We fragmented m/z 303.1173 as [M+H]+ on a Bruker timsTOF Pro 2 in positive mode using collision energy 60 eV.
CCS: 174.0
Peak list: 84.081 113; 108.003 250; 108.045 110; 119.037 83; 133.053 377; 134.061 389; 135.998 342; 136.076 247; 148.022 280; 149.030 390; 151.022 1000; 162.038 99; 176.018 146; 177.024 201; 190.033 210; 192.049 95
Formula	C16H18N2O2S
Smiles	s1c(C(=O)N2CCCCC2)cnc1-c1ccc(OC)cc1
